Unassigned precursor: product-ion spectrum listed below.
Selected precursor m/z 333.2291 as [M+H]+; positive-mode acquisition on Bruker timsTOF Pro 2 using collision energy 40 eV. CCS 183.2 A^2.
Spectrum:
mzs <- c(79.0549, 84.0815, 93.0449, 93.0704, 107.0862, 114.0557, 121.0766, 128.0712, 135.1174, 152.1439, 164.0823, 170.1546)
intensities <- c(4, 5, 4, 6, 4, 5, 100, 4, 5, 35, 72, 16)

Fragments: 164.0823 C8H10N3O+; 152.1439 C10H18N+; 121.0766 C7H9N2+
Formula: C18H28N4O2
Rdbe: 7
Smiles: Cc1nccnc1CCNC(=O)N1CCC(O)C(C2CCCC2)C1
